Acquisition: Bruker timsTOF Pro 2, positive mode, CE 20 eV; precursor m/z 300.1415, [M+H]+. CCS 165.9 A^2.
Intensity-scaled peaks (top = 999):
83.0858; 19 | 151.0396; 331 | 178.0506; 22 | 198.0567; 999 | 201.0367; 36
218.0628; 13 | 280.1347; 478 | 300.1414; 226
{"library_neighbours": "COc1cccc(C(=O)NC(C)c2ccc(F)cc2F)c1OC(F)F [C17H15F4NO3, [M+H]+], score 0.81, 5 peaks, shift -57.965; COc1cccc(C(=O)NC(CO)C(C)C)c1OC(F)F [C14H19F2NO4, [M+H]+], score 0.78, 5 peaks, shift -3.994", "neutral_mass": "299.1333", "formula": "C15H19F2NO3", "name": "2-(difluoromethoxy)-4-methoxy-N-[(1-methylcyclobutyl)methyl]benzamide", "smiles": "COc1ccc(C(=O)NCC2(C)CCC2)c(OC(F)F)c1"}
